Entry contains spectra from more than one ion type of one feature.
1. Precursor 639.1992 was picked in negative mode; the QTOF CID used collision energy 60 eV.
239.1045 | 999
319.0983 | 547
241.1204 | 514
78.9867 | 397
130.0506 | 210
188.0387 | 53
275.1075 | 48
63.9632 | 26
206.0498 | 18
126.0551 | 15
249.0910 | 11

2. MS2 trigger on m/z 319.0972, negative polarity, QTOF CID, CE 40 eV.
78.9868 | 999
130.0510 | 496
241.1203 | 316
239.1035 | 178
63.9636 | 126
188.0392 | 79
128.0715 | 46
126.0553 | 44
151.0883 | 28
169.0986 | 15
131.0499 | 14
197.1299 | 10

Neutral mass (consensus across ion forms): 320.1032 from 639.1992 as [2M-H]-, 320.1045 from 319.0972 as [M-H]-
formula	C12H20N2O6S
fragments	from the [2M-H]- precursor, 241.1204 C11H17N2O4-; 239.1045 C11H15N2O4-; 188.0387 C7H10NO3S-; 130.0506 C5H8NO3-; 78.9867 CH3O2S-
smiles	CS(=O)(=O)N1CCCCC1C(=O)N1CCOC(C(=O)O)C1
